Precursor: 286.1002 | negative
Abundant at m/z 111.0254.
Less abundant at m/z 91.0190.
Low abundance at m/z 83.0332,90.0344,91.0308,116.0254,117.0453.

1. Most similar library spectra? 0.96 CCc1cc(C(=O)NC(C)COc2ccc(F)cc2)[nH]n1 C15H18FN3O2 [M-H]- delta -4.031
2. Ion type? [M-H]-
3. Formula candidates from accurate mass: C16H18NO2P (-0.1 ppm), C10H17F4N3S (-1.6 ppm), C15H14FN3O2 (+1.6 ppm), C9H16F3N3O4 (-6.3 ppm), C8H19F2N5S2 (+8.6 ppm); 30 CHNOPSFCl formulas within 10 ppm
4. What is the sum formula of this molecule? C15H14FN3O2
5. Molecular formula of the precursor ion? C15H13FN3O2-
6. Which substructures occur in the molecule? alcohol, nitrile, benzene ring, pyridine, aryl fluoride
7. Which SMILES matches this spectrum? N#Cc1ccc(NCC(O)COc2ccc(F)cc2)nc1
8. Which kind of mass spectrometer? Bruker timsTOF Pro 2
9. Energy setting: 60 eV
10. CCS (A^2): 167.7
